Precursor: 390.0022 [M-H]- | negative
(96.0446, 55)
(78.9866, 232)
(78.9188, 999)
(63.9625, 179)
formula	C14H18BrNO5S
fragments	96.0446 C5H6NO-, 78.9866 CH3O2S-, 78.9188 Br-, 63.9625 O2S-
name	3-bromo-N-(1,1-dioxo-1lambda6-thiolan-3-yl)-4-ethoxy-5-methoxybenzamide
smiles	CCOc1c(Br)cc(C(=O)NC2CCS(=O)(=O)C2)cc1OC
instrument	Bruker timsTOF Pro 2
collision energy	60 eV
ccs	185.8
